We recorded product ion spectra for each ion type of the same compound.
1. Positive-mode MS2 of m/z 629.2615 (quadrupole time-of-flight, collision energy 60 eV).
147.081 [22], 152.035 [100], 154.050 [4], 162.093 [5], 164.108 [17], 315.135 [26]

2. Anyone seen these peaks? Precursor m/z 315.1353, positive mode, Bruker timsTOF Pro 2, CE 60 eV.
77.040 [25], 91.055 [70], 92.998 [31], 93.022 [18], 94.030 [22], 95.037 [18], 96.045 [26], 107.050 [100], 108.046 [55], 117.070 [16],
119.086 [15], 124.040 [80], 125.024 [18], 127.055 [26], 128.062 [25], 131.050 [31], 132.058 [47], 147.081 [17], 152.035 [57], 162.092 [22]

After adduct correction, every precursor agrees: 314.1271 from 629.2615 as [2M+H]+, 314.1280 from 315.1353 as [M+H]+.
1. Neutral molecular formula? C17H18N2O4
2. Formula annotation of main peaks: from the [M+H]+ precursor, 152.035 C7H6NO3+; 124.040 C6H6NO2+; 108.046 C6H6NO+; 107.050 C7H7O+; 91.055 C7H7+
3. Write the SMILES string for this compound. COc1cc(=O)[nH]cc1C(=O)N1CCCC1c1ccc(O)cc1
4. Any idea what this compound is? 5-[2-(4-hydroxyphenyl)pyrrolidine-1-carbonyl]-4-methoxy-1,2-dihydropyridin-2-one
